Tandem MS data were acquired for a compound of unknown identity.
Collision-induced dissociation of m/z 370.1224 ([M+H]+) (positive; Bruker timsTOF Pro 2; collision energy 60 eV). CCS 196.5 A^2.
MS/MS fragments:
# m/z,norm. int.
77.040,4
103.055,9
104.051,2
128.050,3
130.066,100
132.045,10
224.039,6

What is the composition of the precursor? C19H20N3O3S+. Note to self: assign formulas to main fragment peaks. 224.039 C10H10NO3S+, 132.045 C8H6NO+, 130.066 C9H8N+, 103.055 C8H7+, 77.040 C6H5+. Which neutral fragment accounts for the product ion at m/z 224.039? C9H10N2. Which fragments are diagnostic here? 77.040 = phenyl. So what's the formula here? C19H19N3O3S. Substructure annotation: amide; aniline nitrogen; sulfonamide; benzene ring; indole. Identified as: 4-(1,1-dioxo-1lambda6,2-thiazolidin-2-yl)-N-[(1H-indol-2-yl)methyl]benzamide. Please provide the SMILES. c1c(CNC(=O)c2ccc(N3CCCS3(=O)=O)cc2)[nH]c2ccccc12.
